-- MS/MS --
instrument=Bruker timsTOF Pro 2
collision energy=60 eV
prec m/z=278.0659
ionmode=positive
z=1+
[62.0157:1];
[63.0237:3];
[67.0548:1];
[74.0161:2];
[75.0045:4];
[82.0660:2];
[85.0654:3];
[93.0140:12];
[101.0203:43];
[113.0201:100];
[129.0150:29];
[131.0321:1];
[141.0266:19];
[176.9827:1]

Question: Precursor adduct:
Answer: [M+H]+
Question: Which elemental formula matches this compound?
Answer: C11H13F2NO3S
Question: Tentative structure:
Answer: O=S(=O)(NCC1CCCO1)c1c(F)cccc1F
